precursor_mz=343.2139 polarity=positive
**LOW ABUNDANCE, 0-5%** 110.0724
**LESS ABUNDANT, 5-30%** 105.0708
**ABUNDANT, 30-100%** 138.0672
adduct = [M+H]+
neutral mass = 342.2056
candidate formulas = C19H26N4O2 (+3.1 ppm), C15H31FO7 (+3.6 ppm), C14H26F4N4O (+6.9 ppm), C12H23FN10O (+7.6 ppm), C16H32F2O3S (+7.6 ppm); 32 CHNOPSFCl formulas within 10 ppm
formula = C19H26N4O2
groups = amide; benzene ring; pyrazole
smiles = CCC(NC(=O)C(=O)Nc1cc(C)nn1C)C(C)(C)c1ccccc1
instrument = Bruker timsTOF Pro 2
collision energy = 40 eV
ccs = 193.2
